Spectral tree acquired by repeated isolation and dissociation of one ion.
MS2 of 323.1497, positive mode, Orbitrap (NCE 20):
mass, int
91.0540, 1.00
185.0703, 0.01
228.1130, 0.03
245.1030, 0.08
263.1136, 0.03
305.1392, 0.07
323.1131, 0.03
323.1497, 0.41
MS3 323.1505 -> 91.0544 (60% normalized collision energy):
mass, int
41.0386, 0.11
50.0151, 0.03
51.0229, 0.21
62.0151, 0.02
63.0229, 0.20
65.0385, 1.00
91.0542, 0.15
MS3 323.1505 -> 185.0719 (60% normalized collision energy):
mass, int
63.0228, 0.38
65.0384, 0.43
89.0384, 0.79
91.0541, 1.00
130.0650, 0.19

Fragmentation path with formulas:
C18H19N4O2+ -(C11H12N4O2)-> C7H7+
{"adduct": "[M+H]+", "formula": "C18H18N4O2", "smiles": "O=C1CC(Cn2ccn3nccc3c2=O)CN1Cc1ccccc1"}
